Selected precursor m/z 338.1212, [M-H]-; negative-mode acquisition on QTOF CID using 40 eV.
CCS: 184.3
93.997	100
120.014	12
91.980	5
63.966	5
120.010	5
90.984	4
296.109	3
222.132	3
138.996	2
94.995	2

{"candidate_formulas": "C12H25N3O4S2 (-0.5 ppm), C17H19F2NO4 (+0.8 ppm), C20H21NO2S (-2.4 ppm), C14H27Cl2N3S (-5.3 ppm); 54 CHNOPSFCl formulas within 10 ppm", "formula": "C12H25N3O4S2", "fragments": "296.109 C10H22N3O3S2-, 120.014 C3H6NO2S-, 93.997 CH4NO2S-, 91.980 CH2NO2S-, 90.984 C2H3O2S-", "rdbe": "2", "smiles": "CNS(=O)(=O)CCCN1CCCC(N2CCCS2(=O)=O)C1"}
